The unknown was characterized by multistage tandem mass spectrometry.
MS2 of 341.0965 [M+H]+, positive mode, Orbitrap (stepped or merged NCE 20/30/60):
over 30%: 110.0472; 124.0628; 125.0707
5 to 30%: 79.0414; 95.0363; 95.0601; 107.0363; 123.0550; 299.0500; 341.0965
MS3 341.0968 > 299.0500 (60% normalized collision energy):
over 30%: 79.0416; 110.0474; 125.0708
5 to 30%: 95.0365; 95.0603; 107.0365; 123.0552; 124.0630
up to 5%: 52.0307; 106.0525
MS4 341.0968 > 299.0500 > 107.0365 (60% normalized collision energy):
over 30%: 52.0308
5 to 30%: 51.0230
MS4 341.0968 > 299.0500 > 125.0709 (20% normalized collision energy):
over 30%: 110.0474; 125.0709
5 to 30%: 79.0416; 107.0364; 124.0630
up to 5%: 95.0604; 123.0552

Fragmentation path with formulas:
C15H18FN2O4S+ -(C3H6)-> C12H12FN2O4S+ -(C6H7FNO3S)-> C6H5NO+
C15H18FN2O4S+ -(C3H6)-> C12H12FN2O4S+ -(C6H3FO3S)-> C6H9N2O+
formula	C15H17FN2O4S
smiles	COc1ncccc1NS(=O)(=O)c1cc(F)ccc1OC(C)C
